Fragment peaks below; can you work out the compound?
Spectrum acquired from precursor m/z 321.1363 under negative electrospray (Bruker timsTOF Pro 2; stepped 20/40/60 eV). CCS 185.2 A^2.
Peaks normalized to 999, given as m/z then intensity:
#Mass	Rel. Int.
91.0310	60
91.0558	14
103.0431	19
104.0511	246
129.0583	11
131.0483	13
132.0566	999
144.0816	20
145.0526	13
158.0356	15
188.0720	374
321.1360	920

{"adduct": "[M-H]-", "neutral_mass": "322.1430", "precursor_ion": "C18H17N4O2-", "fragments": "188.0720 C11H10NO2-, 132.0566 C7H6N3-, 104.0511 C7H6N-", "formula": "C18H18N4O2", "rdbe": "12", "groups": "amide, benzene ring, pyrazole", "smiles": "O=C(Nc1ccc2c[nH]nc2c1)C(C)NC(=O)c1cccc(C)c1"}
